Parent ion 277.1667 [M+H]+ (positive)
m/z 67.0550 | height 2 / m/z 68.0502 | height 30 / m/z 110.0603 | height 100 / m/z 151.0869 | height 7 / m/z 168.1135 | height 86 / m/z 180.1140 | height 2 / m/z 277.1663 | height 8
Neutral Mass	276.1586
Formula	C14H20N4O2
Fragments	168.1135 C8H14N3O+, 151.0869 C8H11N2O+, 110.0603 C6H8NO+, 68.0502 C4H6N+
Smiles	Cc1noc(C)c1CNc1nnc(CC2CCCC2)o1
Instrument	Bruker timsTOF Pro 2
Collision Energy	20/40/60 eV combined
Ccs	170.8
